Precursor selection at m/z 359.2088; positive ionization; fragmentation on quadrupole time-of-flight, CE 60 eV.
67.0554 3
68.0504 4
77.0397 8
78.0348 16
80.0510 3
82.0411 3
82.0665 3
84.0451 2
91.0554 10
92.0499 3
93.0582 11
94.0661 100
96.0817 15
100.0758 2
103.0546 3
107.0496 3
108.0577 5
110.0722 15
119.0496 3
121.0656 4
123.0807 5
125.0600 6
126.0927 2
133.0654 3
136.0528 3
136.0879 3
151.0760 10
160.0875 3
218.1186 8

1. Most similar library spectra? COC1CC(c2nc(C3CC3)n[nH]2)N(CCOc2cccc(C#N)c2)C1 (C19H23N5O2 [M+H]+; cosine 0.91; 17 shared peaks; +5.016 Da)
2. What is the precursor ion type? [M+H]+
3. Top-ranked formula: C19H26N4O3
4. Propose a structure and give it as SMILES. c1(C2CC(OC)CN2CCOc2cccc(OC)c2)nc(C2CC2)n[nH]1
